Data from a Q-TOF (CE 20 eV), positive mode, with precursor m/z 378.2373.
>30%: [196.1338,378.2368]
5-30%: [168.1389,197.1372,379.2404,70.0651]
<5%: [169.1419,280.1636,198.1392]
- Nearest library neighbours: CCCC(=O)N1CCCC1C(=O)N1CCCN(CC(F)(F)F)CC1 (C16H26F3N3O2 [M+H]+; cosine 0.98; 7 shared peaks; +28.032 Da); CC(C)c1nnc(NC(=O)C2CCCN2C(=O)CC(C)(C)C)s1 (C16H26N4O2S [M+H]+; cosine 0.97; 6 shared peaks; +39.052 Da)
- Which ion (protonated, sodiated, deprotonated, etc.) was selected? [M+H]+
- What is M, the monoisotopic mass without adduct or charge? 377.2290
- Formulas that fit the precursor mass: C18H30F3N3O2 (+2.7 ppm), C24H28FN3 (+8.7 ppm), C17H36N3O2PS (+9.1 ppm); 33 CHNOPSFCl formulas within 10 ppm
- Molecular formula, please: C18H30F3N3O2
- Can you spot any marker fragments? 70.0651 = pyrrolinium (proline/pyrrolidine immonium)
- Suggested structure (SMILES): O=C(CC(C)(C)C)N1CCCC1C(=O)N1CCCN(CC(F)(F)F)CC1
- Which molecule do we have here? 3,3-dimethyl-1-{2-[4-(2,2,2-trifluoroethyl)-1,4-diazepane-1-carbonyl]pyrrolidin-1-yl}butan-1-one
